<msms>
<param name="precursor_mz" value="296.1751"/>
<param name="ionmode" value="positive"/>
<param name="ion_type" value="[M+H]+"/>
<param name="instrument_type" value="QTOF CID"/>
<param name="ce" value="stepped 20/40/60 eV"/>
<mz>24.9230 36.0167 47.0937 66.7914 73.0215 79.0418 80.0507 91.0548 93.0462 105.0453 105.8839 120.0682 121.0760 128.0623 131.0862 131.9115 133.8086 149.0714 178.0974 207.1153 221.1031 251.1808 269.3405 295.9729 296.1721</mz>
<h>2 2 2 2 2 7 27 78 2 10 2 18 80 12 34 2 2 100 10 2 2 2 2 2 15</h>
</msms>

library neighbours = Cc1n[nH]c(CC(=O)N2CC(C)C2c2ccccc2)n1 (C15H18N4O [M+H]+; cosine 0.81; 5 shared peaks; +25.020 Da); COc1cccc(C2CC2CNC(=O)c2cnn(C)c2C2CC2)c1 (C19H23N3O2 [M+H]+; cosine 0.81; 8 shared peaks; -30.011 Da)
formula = C18H21N3O
smiles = Cn1ncc(C(=O)NCC2CC2c2ccccc2)c1C1CC1
